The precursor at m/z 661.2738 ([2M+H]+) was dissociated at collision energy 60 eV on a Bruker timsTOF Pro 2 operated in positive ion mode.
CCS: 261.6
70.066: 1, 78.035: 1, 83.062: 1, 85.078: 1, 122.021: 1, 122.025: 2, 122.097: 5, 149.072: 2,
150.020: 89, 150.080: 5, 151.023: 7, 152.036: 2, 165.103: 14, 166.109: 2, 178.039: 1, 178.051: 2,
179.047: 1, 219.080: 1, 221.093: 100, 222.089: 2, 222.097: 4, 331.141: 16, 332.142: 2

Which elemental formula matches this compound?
C16H18N4O4
Give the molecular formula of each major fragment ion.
331.141 C16H19N4O4+; 221.093 C11H13N2O3+; 165.103 C9H13N2O+; 150.020 C7H4NO3+
Resolved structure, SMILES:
C(=O)(O)c1cncc(C(=O)NC(c2nc(C3CC3)no2)C(C)C)c1
